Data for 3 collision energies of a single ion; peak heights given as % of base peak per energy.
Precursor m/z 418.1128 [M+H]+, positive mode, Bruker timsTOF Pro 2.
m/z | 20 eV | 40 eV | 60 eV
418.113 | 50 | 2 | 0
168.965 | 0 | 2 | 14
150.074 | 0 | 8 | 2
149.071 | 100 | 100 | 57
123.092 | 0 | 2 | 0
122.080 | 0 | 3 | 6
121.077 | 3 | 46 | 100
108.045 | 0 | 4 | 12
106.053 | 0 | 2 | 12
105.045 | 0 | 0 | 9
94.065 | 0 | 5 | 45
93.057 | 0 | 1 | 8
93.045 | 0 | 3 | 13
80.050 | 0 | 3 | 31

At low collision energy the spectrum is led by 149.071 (C8H9N2O+); at high energy, 121.077 (C7H9N2+) takes over.
{"fragments": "168.965 C7H6Br+, 149.071 C8H9N2O+, 121.077 C7H9N2+, 106.053 C6H6N2+, 94.065 C6H8N+, 93.045 C5H5N2+", "formula": "C20H24BrN3O2", "smiles": "Cn1cc(C(=O)NCC2(c3ccc(Br)cc3)CCOCC2)c(C2CC2)n1"}
